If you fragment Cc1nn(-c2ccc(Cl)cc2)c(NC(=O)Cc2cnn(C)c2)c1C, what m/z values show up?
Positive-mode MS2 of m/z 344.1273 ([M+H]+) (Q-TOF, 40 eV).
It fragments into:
Large, over 30%	222.0797 [C11H13ClN3+], 95.0607 [C5H7N2+]
Medium, 5 to 30%	146.0841, 164.0265, 167.0366, 154.0424, 145.0766, 205.0533 [C11H10ClN2+]
Small, up to 5%	168.0317, 248.0597 [C12H11ClN3O+], 195.0686, 181.0532, 187.1105, 126.0107, 160.1003
